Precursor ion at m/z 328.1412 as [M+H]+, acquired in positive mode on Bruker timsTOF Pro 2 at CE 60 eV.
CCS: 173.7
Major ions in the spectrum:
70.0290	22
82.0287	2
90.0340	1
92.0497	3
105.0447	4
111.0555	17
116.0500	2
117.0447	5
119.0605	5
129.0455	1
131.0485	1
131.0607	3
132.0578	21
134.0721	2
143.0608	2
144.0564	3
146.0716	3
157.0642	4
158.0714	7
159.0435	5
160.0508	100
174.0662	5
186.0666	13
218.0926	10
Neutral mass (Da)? 327.1331
Ion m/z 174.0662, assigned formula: C9H8N3O+
Q: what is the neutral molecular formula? C16H17N5O3
How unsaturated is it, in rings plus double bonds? 11
Connectivity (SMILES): O=C(Nc1nc2ccccc2n1CCOC)c1cc(OC)ncn1
